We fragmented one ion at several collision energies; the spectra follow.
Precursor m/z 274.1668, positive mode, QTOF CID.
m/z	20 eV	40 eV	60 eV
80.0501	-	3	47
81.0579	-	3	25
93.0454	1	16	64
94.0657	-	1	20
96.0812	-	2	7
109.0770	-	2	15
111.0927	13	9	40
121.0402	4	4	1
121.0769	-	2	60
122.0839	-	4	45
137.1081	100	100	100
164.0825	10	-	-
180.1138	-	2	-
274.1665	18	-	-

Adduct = [M+H]+
Formula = C14H19N5O
Smiles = Cc1cnc(C(=O)NC(C)c2c(C)nn(C)c2C)cn1
